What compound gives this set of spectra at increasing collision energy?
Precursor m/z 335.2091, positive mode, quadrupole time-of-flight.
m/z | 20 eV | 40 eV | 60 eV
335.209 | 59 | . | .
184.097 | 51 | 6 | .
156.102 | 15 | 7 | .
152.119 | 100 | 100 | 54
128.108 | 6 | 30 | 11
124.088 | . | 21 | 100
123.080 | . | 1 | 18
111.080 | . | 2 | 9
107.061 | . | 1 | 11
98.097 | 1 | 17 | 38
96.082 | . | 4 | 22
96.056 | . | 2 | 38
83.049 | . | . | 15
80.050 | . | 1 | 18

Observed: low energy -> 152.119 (C8H14N3+) base peak; high energy -> 124.088 (C6H10N3+) base peak.
Adduct: [M+H]+
Formula: C17H26N4O3
Smiles: O=C(CN1CCCCC(OC)C1=O)Nc1cc(C2CC2)n(CC)n1
Name: N-(5-cyclopropyl-1-ethyl-1H-pyrazol-3-yl)-2-(3-methoxy-2-oxoazepan-1-yl)acetamide
